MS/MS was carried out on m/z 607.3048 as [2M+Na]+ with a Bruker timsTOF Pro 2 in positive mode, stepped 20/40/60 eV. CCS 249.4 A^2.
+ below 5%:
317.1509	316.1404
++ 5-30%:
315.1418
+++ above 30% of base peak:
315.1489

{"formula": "C16H21FN2O2"}
